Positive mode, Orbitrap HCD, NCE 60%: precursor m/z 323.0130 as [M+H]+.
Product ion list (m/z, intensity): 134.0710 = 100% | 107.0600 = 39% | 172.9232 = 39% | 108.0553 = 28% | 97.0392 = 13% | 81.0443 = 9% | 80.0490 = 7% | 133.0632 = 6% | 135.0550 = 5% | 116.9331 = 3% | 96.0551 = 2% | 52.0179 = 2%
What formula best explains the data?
C12H11BrN4O2
Annotated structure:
O=C(NC1CN(c2cnccn2)C1)c1ccc(Br)o1
